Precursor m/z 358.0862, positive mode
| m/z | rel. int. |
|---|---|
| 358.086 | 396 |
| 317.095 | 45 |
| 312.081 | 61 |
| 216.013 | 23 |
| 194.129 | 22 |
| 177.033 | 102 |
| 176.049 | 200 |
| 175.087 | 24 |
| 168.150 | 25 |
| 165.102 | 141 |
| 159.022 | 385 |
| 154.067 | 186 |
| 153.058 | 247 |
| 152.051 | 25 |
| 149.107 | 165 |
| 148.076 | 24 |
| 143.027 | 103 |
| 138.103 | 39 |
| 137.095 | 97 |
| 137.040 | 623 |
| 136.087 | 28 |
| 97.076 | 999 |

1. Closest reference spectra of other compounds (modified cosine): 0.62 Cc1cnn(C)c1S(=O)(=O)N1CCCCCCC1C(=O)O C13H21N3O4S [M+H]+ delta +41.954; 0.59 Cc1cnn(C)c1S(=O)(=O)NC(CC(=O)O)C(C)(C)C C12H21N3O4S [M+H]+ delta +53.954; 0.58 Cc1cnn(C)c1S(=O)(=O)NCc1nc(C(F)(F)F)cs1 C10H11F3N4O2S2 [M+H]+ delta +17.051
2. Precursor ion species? [M+H]+
3. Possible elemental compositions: C17H13ClFN5O (-1.0 ppm), C14H16FN3O5S (-1.5 ppm), C20H12ClN5 (+2.2 ppm); 55 CHNOPSFCl formulas within 5 ppm
4. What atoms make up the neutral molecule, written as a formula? C14H16FN3O5S
5. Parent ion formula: C14H17FN3O5S+
6. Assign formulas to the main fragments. 159.022 C5H7N2O2S+, 137.040 C8H6FO+, 97.076 C5H9N2+
7. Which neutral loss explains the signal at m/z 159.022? C9H10FNO3
8. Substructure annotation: carboxylic acid; sulfonamide; benzene ring; pyrazole; aryl fluoride
9. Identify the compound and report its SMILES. Cc1cnn(C)c1S(=O)(=O)NCC(Oc1ccc(F)cc1)C(=O)O
10. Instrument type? Orbitrap ID-X
11. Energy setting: NCE 20%
